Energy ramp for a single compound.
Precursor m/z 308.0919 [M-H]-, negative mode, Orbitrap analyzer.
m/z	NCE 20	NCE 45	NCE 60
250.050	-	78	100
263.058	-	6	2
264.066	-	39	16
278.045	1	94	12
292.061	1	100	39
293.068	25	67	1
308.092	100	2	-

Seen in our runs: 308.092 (C18H14NO4-) tops the low-energy scan, 250.050 (C15H8NO3-) tops the high-energy scan.
Question: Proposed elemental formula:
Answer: C18H15NO4
Question: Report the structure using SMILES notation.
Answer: COc1cc2[nH]cc(C(=O)c3ccccc3)c(=O)c2cc1OC
